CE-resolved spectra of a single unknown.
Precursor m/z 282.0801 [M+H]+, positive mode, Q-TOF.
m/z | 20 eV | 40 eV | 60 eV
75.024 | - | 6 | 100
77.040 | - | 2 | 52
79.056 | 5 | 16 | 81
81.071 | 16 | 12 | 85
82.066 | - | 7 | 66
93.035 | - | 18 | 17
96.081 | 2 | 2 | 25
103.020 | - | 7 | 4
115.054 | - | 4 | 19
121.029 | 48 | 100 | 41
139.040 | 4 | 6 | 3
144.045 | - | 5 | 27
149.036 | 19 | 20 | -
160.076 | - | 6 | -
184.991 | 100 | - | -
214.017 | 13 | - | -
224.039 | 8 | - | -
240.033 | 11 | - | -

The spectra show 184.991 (C7H5O4S+) as the strongest signal at low energy, with 75.024 (C6H3+) taking its place at high energy.
Q: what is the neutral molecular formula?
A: C13H15NO4S
Q: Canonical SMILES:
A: OC(=O)c1ccc(S(=O)(=O)N(CC=C)CC=C)cc1
